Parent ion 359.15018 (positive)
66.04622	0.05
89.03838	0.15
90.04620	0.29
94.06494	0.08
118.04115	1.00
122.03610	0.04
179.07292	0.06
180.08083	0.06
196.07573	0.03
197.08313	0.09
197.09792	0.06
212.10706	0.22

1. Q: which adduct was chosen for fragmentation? [M+H]+
2. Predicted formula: C21H18N4O2
3. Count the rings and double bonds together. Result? 15
4. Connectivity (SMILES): COc1ccccc1NC(=O)c1ccc(Cn2nnc3ccccc32)cc1
5. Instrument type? Orbitrap ID-X
6. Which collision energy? NCE 60
